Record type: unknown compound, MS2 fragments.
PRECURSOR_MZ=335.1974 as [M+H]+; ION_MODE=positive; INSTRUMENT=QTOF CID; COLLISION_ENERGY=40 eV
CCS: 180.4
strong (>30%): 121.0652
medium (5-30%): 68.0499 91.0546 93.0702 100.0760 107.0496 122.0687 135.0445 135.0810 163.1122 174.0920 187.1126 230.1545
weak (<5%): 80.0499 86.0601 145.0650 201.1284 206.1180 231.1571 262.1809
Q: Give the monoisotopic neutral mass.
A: 334.1893
Q: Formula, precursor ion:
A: C18H27N2O4+
Q: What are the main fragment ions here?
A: 107.0496 C7H7O+, 100.0760 C5H10NO+, 91.0546 C7H7+
Q: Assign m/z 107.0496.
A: C7H7O+
Q: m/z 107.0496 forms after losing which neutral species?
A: C11H20N2O3
Q: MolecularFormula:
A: C18H26N2O4
Q: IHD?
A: 7
Q: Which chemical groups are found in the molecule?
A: amide; methoxy; benzene ring; pyrrolidine
Q: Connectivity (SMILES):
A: COC1CC(C(N)=O)N(C(=O)COc2ccccc2C(C)(C)C)C1
